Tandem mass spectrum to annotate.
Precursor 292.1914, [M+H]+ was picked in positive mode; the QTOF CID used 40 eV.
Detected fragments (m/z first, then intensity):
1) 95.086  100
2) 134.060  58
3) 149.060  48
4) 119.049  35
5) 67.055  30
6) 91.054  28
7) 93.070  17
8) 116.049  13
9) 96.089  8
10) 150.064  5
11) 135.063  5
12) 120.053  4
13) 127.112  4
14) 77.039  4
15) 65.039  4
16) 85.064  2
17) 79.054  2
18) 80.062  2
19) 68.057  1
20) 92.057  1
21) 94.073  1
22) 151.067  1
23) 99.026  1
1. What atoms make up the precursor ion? C17H26NO3+
2. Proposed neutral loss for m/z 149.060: C8H17NO
3. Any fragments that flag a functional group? 91.054 = benzyl/tropylium; 77.039 = phenyl
4. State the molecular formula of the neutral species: C17H25NO3
5. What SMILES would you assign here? COCc1ccccc1C(=O)NC1CC(C)(OC)C1(C)C
